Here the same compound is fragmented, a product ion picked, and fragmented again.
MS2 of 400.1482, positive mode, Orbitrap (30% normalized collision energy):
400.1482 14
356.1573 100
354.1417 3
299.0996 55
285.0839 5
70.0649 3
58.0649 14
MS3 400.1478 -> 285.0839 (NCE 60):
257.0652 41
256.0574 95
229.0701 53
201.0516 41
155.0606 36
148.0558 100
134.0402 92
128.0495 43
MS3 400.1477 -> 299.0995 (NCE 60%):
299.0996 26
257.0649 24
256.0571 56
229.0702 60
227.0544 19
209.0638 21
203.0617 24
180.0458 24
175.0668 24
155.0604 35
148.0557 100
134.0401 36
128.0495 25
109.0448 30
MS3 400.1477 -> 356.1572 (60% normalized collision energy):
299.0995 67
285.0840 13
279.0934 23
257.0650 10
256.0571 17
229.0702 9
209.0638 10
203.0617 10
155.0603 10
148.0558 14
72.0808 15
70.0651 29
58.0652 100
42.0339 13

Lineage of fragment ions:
C21H20F2N3O3+ -(C5H9NO2)-> C16H11F2N2O+
C21H20F2N3O3+ -(C4H7NO2)-> C17H13F2N2O+
C21H20F2N3O3+ -(CO2)-> C20H20F2N3O+
- What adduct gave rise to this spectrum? [M+H]+
- State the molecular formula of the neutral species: C21H19F2N3O3
- Tentative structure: c1cc(F)ccc1-n1cc(C(=O)O)c(=O)c2cc(F)c(N3CCN(C)CC3)cc21
- Best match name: Difloxacin
